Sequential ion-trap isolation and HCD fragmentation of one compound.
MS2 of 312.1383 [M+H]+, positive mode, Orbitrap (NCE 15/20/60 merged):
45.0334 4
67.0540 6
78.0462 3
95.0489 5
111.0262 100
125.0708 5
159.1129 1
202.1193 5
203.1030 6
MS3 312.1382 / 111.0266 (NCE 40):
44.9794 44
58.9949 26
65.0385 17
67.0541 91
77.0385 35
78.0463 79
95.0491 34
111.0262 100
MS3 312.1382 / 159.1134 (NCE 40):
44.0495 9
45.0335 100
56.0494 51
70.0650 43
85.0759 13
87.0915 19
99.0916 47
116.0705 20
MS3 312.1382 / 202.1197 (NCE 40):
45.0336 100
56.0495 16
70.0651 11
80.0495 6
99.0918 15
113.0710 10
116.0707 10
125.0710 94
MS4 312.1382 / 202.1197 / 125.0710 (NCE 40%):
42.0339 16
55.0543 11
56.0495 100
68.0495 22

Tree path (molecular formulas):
C14H22N3O3S+, minus C8H15N3O3 gives C6H7S+
C14H22N3O3S+, minus C7H7NOS gives C7H15N2O2+
C14H22N3O3S+, minus C6H6S gives C8H16N3O3+, minus C2H7NO2 gives C6H9N2O+
Question: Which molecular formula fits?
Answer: C14H21N3O3S
Question: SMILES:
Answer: COCC(=O)N1CCN(C(=O)NCc2ccc(C)s2)CC1
